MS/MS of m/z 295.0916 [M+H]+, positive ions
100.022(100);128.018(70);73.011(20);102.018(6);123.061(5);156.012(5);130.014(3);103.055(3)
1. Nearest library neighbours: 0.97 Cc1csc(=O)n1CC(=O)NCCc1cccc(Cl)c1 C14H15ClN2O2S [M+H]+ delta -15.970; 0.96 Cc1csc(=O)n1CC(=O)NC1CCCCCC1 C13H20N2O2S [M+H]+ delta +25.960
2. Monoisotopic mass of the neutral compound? 294.0838
3. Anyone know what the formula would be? C14H15FN2O2S
4. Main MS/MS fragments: 156.012 C6H6NO2S+, 123.061 C8H8F+
5. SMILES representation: Fc1ccc(CCNC(=O)Cn2c(C)csc2=O)cc1
6. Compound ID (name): N-[2-(4-fluorophenyl)ethyl]-2-(4-methyl-2-oxo-2,3-dihydro-1,3-thiazol-3-yl)acetamide
7. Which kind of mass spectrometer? Bruker timsTOF Pro 2
8. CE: 40 eV
9. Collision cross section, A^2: 160.3
